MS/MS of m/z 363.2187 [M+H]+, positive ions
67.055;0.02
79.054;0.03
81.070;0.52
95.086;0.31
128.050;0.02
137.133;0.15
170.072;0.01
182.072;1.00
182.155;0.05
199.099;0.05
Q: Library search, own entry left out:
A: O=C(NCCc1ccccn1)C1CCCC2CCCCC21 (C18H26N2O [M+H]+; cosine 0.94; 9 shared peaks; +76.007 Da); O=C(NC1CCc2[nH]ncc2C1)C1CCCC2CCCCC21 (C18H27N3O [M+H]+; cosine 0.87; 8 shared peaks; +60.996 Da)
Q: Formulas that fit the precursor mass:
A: C11H29ClF2N8O (-1.8 ppm), C22H26N4O (+2.1 ppm), C18H31FO6 (+2.6 ppm), C18H34O5S (-3.5 ppm), C11H26N10O4 (-6.7 ppm); 36 CHNOPSFCl formulas within 10 ppm
Q: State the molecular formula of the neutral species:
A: C22H26N4O
Q: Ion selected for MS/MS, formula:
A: C22H27N4O+
Q: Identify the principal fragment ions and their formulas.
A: 182.155 C11H20NO+, 182.072 C11H8N3+, 137.133 C10H17+, 95.086 C7H11+, 81.070 C6H9+
Q: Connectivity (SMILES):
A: C(NC(=O)C1CCC2CCCCC2C1)c1nc(-c2cccc(C#N)c2)c[nH]1
Q: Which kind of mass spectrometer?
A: Bruker timsTOF Pro 2
Q: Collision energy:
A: 40 eV
Q: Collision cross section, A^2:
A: 204.2
